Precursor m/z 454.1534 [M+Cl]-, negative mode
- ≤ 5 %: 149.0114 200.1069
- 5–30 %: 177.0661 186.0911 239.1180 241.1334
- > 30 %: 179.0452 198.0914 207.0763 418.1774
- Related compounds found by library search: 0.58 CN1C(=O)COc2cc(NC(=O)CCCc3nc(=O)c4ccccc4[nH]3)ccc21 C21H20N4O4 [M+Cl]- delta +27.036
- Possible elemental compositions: C24H25N3O4 (-1.2 ppm), C15H33NO10S (+3.5 ppm), C13H26F4N7O2P (+4.4 ppm), C25H21N7 (-4.4 ppm); 62 CHNOPSFCl formulas within 5 ppm
- Which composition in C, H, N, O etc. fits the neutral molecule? C24H25N3O4
- Tentative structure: Cc1cc(C)c2[nH]c3c(c(=O)c2c1)CN(CC(=O)Nc1ccc2c(c1)OCCO2)CC3
- Instrument: Orbitrap ID-X
- Which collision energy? merged NCE 15/20/60
